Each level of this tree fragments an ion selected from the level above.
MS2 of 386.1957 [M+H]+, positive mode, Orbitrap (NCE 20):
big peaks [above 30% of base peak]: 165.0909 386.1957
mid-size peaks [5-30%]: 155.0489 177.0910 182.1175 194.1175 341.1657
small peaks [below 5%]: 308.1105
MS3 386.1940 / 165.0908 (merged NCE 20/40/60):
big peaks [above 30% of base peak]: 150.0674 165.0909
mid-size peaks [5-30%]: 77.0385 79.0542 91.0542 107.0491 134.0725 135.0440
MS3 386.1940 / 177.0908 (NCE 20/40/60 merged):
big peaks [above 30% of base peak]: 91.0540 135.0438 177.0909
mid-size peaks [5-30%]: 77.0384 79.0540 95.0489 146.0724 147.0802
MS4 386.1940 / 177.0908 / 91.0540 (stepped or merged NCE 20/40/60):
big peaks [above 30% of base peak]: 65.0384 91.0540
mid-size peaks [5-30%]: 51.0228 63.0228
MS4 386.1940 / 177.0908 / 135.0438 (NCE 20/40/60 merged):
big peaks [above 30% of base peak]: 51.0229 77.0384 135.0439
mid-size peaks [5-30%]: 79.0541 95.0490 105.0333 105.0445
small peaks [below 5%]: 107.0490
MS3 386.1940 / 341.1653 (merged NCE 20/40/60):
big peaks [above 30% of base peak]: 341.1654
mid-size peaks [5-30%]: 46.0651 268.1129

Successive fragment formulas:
C22H28NO5+, minus C12H15NO3 gives C10H13O2+
C22H28NO5+, minus C11H15NO3 gives C11H13O2+, minus C4H6O2 gives C7H7+
C22H28NO5+, minus C11H15NO3 gives C11H13O2+, minus C3H6 gives C8H7O2+
Question: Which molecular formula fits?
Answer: C22H27NO5
Question: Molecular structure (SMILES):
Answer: CC1(C)Cc2cccc(OCC(=O)NCCc3ccc(OC)c(OC)c3)c2O1
